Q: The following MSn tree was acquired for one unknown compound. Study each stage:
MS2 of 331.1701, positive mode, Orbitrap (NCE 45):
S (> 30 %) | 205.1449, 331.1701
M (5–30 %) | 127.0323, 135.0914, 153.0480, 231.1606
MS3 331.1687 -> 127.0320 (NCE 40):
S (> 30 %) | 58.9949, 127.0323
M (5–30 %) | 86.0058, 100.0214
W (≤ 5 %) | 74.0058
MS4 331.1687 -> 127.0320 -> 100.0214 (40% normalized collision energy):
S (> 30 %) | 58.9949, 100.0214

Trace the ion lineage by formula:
C16H23N6S+ -(C11H16N4)-> C5H7N2S+ -(CHN)-> C4H6NS+
- Adduct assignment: [M+H]+
- Candidate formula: C16H22N6S
- Annotated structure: n1ccsc1N1CCN(c2cc(N3CCCC3)nc(C)n2)CC1
- Name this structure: 2-methyl-4-(pyrrolidin-1-yl)-6-[4-(1,3-thiazol-2-yl)piperazin-1-yl]pyrimidine
